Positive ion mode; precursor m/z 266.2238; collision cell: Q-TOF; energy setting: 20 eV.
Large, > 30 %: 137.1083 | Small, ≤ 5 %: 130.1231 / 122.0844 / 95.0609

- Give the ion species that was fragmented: [M+H]+
- Proposed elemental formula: C15H27N3O
- Assigned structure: CC(C)(C)c1n[nH]cc1CNC1CCC(CO)CC1
